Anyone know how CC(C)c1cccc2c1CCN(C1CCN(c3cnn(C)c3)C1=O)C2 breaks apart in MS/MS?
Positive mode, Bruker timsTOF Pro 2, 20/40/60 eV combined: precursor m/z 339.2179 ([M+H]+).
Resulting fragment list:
high: [202.160 [C14H20N+], 339.220 [C20H27N4O+]]
mid: [110.072 [C5H8N3+], 164.083 [C8H10N3O+], 193.110 [C9H13N4O+]]
low: [105.071 [C8H9+], 108.057 [C5H6N3+], 131.086 [C10H11+], 144.093 [C11H12+], 147.117 [C11H15+], 159.117 [C12H15+], 160.114 [C11H14N+]]
Ion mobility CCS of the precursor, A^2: 190.5
